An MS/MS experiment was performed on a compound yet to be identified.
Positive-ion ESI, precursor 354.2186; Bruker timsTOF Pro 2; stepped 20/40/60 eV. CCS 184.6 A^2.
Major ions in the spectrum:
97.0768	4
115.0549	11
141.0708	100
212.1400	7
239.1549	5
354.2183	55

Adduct [M+H]+ -> M = 354.2186 - 1.0073 = 353.2113 Da
Within 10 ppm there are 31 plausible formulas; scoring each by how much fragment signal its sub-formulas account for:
C14H27N9S +0.9 ppm, 96%
C21H27N3O2 +2.8 ppm, 100%
C14H24FN9O +7.2 ppm, 100%
C16H25F2N7 -7.4 ppm, 96%
Result: C21H27N3O2 (+2.8 ppm, RDBE 10). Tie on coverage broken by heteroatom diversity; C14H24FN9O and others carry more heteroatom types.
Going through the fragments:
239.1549 C16H19N2+, loss of C5H9NO2
212.1400 C10H18N3O2+, loss of C11H10
141.0708 C11H9+, loss of C10H19N3O2
97.0768 C5H9N2+, loss of C16H19NO2
Proposed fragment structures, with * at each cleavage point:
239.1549 *CN1CCN(Cc2cccc3ccccc23)CC1
212.1400 *N1CCN(CC(=O)N2CCOCC2)CC1
141.0708 *Cc1cccc2ccccc12
Annotation: C1CN(C(=O)CN2CCN(Cc3cccc4ccccc34)CC2)CCO1, C21H27N3O2
